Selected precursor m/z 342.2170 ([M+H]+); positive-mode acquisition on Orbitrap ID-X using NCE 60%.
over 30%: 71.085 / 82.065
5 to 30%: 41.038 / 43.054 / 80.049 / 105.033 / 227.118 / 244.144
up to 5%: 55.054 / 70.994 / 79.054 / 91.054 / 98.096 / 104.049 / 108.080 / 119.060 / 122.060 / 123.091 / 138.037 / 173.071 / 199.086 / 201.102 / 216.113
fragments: 227.118 C14H15N2O+; 105.033 C7H5O+; 82.065 C5H8N+; 71.085 C5H11+; 43.054 C3H7+
formula: C20H27N3O2
groups: amide, benzene ring, piperidine
smiles: CCC(CC)C(=O)N1CCC(Cc2nnc(-c3ccccc3)o2)CC1
